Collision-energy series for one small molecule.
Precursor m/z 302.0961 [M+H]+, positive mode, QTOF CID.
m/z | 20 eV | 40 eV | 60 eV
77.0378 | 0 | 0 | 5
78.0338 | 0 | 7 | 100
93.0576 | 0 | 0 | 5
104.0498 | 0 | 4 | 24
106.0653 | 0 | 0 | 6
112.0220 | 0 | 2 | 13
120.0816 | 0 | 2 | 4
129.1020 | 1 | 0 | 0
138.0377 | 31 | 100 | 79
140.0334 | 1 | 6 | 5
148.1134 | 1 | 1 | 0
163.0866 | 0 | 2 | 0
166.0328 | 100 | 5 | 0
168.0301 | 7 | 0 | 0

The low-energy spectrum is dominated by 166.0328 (C8H8NOS+), the high-energy spectrum by 78.0338 (C5H4N+).
Question: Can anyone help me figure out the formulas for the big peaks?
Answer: 166.0328 C8H8NOS+, 138.0377 C7H8NS+, 112.0220 C5H6NS+, 104.0498 C7H6N+, 78.0338 C5H4N+
Question: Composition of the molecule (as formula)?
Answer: C15H15N3O2S
Question: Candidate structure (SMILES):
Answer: CC(Sc1ccccn1)C(=O)Nc1ccc(C(N)=O)cc1
